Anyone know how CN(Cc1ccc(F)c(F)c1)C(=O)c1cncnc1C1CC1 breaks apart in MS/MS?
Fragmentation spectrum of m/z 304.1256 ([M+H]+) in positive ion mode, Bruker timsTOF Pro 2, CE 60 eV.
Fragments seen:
mz:
77.0391 92.0377 92.0502 94.0657 101.0203 107.0298 107.0611 119.0612 127.0361 135.0564 148.0516 162.0669
Int.:
13 8 20 9 22 15 7 25 100 8 10 48
